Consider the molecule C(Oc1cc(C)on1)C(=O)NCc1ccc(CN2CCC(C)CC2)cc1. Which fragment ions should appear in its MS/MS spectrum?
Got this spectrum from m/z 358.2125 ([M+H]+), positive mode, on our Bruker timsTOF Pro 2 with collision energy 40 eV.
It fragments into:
mz,intensity,formula
91.055,31,C7H7+
98.097,4,C6H12N+
105.071,3,C8H9+
112.040,6,C5H6NO2+
115.055,21,C9H7+
117.058,4,C8H7N+
117.071,7,C9H9+
118.066,100,C8H8N+
132.082,18,C9H10N+
140.034,3,C6H6NO3+
143.050,4,C10H7O+
160.077,88,C10H10NO+
202.160,6,C14H20N+
